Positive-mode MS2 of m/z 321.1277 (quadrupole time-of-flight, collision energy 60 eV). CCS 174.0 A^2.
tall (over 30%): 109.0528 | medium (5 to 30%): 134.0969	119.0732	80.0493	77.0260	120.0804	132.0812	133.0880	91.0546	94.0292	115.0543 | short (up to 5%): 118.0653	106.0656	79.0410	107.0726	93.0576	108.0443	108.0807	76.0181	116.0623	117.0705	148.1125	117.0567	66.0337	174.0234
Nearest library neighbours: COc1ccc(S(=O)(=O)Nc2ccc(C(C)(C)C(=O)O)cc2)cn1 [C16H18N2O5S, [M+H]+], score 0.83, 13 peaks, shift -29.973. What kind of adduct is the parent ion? [M+H]+. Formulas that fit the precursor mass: C10H19F3N2O6 (+2.8 ppm), C16H20N2O3S (+3.0 ppm), C10H22F2N2O5S (-4.1 ppm), C16H20F4S (-5.5 ppm), C9H17FN8O2S (+7.8 ppm); 57 CHNOPSFCl formulas within 10 ppm. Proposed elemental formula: C16H20N2O3S. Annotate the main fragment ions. 134.0969 C9H12N+, 132.0812 C9H10N+, 115.0543 C9H7+, 109.0528 C6H7NO+, 94.0292 C5H4NO+, 91.0546 C7H7+, 80.0493 C5H6N+, 77.0260 C5H3N+. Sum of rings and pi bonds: 8. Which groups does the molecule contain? methoxy, aniline nitrogen, sulfonamide, benzene ring, pyridine. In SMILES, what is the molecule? N(c1c(C)cccc1C(C)C)S(=O)(=O)c1ccc(OC)nc1.
